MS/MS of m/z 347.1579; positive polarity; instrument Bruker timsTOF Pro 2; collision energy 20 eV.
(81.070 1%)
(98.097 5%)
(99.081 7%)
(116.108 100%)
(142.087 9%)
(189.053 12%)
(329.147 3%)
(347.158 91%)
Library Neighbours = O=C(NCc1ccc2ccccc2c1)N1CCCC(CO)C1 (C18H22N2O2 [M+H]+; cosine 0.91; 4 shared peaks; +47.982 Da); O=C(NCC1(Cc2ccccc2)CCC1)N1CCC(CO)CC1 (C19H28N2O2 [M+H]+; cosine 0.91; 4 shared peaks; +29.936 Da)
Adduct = [M+H]+
Formula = C16H21F3N2O3
Fragments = 189.053 C9H8F3O+, 142.087 C7H12NO2+, 116.108 C6H14NO+, 99.081 C6H11O+, 98.097 C6H12N+
Smiles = c1cc(OCC(F)(F)F)ccc1CNC(=O)N1CCCC1(C)CO
Name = 2-(hydroxymethyl)-2-methyl-N-{[4-(2,2,2-trifluoroethoxy)phenyl]methyl}pyrrolidine-1-carboxamide
